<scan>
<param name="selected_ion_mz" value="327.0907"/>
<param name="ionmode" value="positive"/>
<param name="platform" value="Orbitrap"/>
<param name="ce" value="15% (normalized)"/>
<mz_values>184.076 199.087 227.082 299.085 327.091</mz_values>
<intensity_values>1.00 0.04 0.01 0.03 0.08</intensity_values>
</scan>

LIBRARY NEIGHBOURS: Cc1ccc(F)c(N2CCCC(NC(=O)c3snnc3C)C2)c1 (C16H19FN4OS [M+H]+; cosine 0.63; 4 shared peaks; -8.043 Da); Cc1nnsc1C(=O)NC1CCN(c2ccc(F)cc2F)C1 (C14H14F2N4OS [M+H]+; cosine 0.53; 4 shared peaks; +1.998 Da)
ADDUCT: [M+H]+
NEUTRAL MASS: 326.0837
CANDIDATE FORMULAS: C12H19FO7S (-0.4 ppm), C16H14N4O2S (-1.0 ppm), C10H16ClF5N2O2 (+4.2 ppm), C13H21ClFO4P (-4.8 ppm); 41 CHNOPSFCl formulas within 5 ppm
FORMULA: C16H14N4O2S
PRECURSOR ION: C16H15N4O2S+
SMILES: c1ccnc(Oc2cccc(CNC(=O)c3snnc3C)c2)c1
